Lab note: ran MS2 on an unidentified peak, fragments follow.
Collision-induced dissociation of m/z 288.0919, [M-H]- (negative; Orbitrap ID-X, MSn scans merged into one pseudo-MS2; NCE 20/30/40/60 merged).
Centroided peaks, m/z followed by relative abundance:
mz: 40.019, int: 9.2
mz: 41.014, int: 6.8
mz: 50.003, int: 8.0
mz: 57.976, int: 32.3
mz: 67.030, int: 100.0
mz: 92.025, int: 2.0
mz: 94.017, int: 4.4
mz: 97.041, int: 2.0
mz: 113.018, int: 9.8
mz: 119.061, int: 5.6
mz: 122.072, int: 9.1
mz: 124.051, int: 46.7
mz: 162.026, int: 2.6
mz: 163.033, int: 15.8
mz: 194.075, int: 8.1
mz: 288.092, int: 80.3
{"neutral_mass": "289.0997", "precursor_ion": "C13H14N5OS-", "fragments": "163.033 C8H7N2S-, 124.051 C5H6N3O-, 67.030 C3H3N2-", "formula": "C13H15N5OS", "rdbe": "9", "groups": "amide, imidazole, pyrazole, thiazole", "smiles": "Cc1cn2c(CN(C)C(=O)c3cn[nH]c3)c(C)nc2s1"}
